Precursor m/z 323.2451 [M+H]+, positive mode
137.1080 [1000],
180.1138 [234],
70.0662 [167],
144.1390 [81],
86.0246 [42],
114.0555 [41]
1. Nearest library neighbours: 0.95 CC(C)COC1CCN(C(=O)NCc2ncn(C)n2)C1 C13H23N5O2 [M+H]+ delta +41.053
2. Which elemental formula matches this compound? C17H30N4O2
3. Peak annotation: 180.1138 C9H14N3O+; 144.1390 C8H18NO+; 137.1080 C8H13N2+; 114.0555 C5H8NO2+; 70.0662 C4H8N+
4. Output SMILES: Cc1nn(C)c(C)c1CCNC(=O)N1CCC(OCC(C)C)C1
5. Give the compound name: 3-(2-methylpropoxy)-N-[2-(1,3,5-trimethyl-1H-pyrazol-4-yl)ethyl]pyrrolidine-1-carboxamide
6. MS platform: Bruker timsTOF Pro 2
7. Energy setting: 40 eV
8. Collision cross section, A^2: 174.7
